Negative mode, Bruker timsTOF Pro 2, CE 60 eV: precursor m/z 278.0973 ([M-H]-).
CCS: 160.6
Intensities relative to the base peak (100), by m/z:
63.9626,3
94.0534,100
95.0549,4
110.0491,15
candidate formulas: C13H17N3O2S (+1.5 ppm), C12H19ClFNO3 (+3.0 ppm), C8H12F3N7O (-3.5 ppm), C12H22ClNO2S (-5.0 ppm); 23 CHNOPSFCl formulas within 10 ppm
formula: C13H17N3O2S
rdbe: 7
name: N,3,5-trimethyl-N-(3-methylphenyl)-1H-pyrazole-4-sulfonamide
smiles: Cc1cccc(N(C)S(=O)(=O)c2c(C)n[nH]c2C)c1
